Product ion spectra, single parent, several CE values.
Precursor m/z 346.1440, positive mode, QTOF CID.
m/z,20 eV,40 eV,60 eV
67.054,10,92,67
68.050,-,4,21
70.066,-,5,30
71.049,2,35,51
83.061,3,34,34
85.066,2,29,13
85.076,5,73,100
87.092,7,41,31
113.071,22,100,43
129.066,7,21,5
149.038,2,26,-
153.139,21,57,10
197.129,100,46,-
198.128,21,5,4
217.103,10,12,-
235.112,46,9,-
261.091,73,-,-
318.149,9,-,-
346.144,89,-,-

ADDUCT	[M+H]+
FRAGMENTS	261.091 C10H17N2O4S+; 235.112 C9H19N2O3S+; 129.066 C5H9N2O2+; 113.071 C5H9N2O+; 87.092 C4H11N2+; 85.076 C4H9N2+; 85.066 C5H9O+; 83.061 C4H7N2+
FORMULA	C14H23N3O5S
SMILES	O=C(NC1CC1)C(=O)N1CCN(S(=O)(=O)CC2CCCO2)CC1
